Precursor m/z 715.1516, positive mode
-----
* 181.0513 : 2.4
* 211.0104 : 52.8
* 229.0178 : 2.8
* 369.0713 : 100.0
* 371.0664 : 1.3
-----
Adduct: [2M+Na]+
Neutral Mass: 346.0810
Formula: C17H18N2O2S2
Precursor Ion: C34H36N4NaO4S4+
Instrument: Bruker timsTOF Pro 2
Collision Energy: stepped 20/40/60 eV
Ccs: 244.5
